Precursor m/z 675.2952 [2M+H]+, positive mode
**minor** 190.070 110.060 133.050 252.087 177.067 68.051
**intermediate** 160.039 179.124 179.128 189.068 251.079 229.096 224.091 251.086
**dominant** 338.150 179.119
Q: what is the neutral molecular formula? C19H19N3O3
Assigned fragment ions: 338.150 C19H20N3O3+; 229.096 C13H13N2O2+; 179.119 C10H15N2O+; 160.039 C9H6NO2+; 110.060 C6H8NO+
Structure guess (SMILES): O=C(Cc1noc2ccccc12)N1CCC(OCc2ccncc2)C1
Instrument: Bruker timsTOF Pro 2
CE: 60 eV
CCS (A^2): 242.4
